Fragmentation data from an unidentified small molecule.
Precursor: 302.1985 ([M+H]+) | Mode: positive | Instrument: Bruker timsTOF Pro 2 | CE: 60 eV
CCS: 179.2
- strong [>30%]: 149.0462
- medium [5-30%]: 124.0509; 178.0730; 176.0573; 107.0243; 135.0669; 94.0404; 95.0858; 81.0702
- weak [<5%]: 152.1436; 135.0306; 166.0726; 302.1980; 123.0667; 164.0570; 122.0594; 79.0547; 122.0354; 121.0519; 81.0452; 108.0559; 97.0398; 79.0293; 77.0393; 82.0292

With [M+H]+ as the ion type, we get M = 302.1985 - 1.0073 = 301.1912.
There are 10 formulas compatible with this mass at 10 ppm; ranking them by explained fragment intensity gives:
C16H23N5O +3.2 ppm, 98%
C16H31NS2 +4.8 ppm, 63%
C13H24FN5O2 -0.6 ppm, 30%
Only C16H23N5O explains m/z 123.0667, assigning it to C5H7N4+; C16H31NS2 does not.
Note: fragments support C16H23N5O best. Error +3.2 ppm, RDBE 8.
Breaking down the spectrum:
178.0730 C7H8N5O+, loss of C9H16
176.0573 C7H6N5O+, loss of C9H18
166.0726 C6H8N5O+, loss of C10H16
152.1436 C10H18N+, loss of C6H6N4O
149.0462 C6H5N4O+, loss of C10H19N
135.0306 C5H3N4O+, loss of C11H21N
123.0667 C5H7N4+, loss of C11H17NO
95.0858 C7H11+, loss of C9H13N5O
81.0702 C6H9+, loss of C10H15N5O
Which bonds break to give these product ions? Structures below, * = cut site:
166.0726 *N(*)c1nc2c(cnn2C)c(=O)[nH]1
152.1436 *N1CCC2(CCCCCC2)C1
149.0462 *c1nc2c(cnn2C)c(=O)[nH]1
135.0306 *c1nc2c(cnn2*)c(=O)[nH]1
All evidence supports C16H23N5O with the connectivity Cn1ncc2c(=O)[nH]c(N3CCC4(CCCCCC4)C3)nc21.
